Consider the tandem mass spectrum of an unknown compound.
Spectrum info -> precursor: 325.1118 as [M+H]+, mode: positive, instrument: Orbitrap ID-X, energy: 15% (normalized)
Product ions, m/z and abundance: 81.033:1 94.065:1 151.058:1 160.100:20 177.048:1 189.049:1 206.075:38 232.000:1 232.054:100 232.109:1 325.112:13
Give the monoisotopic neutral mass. 324.1045
Which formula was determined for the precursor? C17H17N4OS+
Give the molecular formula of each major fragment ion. 232.054 C11H10N3OS+, 206.075 C10H12N3S+
Give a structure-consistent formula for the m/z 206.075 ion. C10H12N3S+
To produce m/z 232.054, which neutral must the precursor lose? C6H7N
Formula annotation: C17H16N4OS
Rings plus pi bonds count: 12
Key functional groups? urea, benzene ring, pyridine, thiazole
What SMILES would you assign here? C(CNC(=O)Nc1ccccc1)c1csc(-c2ccccn2)n1
